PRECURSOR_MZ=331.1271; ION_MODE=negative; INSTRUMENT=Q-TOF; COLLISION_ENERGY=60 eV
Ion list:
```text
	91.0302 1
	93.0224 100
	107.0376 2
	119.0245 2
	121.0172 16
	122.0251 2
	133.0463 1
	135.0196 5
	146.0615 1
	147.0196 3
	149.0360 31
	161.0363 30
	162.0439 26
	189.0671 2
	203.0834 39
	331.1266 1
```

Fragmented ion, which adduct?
[M-H]-
Molecular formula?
C18H18F2N2O2
Give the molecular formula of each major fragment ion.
203.0834 C11H11N2O2-, 149.0360 C7H5N2O2-, 93.0224 C5H3NO-
Total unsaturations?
10
What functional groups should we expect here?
amide; benzene ring; pyridine; piperidine; aryl fluoride
Structure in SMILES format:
O=C(c1ccc(O)nc1)N1CCC(Cc2cccc(F)c2F)CC1
